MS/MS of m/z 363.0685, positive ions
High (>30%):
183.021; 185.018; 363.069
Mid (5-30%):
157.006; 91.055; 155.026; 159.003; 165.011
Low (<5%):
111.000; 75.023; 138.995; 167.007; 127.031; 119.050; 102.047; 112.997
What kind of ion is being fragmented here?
[M+H]+
Formula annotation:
C16H15ClN4O2S
What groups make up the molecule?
thioether, benzene ring, pyrimidine, aryl chloride
SMILES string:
Cc1cc(C)n2nc(SCc3cc(Cl)c4c(c3)OCCO4)nc2n1
Instrument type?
Bruker timsTOF Pro 2
CE:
stepped 20/40/60 eV
Collision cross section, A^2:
179.8
